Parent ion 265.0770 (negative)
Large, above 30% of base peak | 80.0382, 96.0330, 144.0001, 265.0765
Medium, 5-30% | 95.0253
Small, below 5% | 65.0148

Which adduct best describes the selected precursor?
[M-H]-
Which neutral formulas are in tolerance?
C12H20Cl2O2 (+0.9 ppm), C11H14N4O2S (+2.0 ppm), C8H13ClF2N6 (-5.8 ppm), C6H14F4N4OS (+6.9 ppm); 23 CHNOPSFCl formulas within 10 ppm
Q: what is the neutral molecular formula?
C11H14N4O2S
PRECURSOR_FORMULA:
C11H13N4O2S-
Best-matching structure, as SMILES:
Cc1cccc(N(C)S(=O)(=O)c2cnc(C)[nH]2)n1
MS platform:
Bruker timsTOF Pro 2
Collision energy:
stepped 20/40/60 eV
CCS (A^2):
159.0
